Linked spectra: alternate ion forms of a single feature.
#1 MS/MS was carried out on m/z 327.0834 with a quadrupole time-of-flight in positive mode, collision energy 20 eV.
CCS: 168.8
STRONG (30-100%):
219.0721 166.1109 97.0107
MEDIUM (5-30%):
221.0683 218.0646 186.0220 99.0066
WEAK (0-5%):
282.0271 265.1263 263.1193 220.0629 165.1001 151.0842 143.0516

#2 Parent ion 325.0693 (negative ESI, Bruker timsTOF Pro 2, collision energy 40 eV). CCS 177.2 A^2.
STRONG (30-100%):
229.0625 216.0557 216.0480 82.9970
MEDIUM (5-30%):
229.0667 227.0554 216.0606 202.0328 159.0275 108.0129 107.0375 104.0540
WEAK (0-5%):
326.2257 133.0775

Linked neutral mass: 326.0761 from 327.0834 as [M+H]+; 326.0766 from 325.0693 as [M-H]-
{"formula": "C14H18N2O3S2", "fragments": "from the [M-H]- precursor, 229.0667 C9H13N2O3S-; 216.0480 C12H10NOS-; 202.0328 C11H8NOS-; 108.0129 C2H6NO2S-; 82.9970 C4H3S-", "smiles": "COc1cc(NCc2ccsc2)ccc1S(=O)(=O)N(C)C", "name": "2-methoxy-N,N-dimethyl-4-{[(thiophen-3-yl)methyl]amino}benzene-1-sulfonamide"}
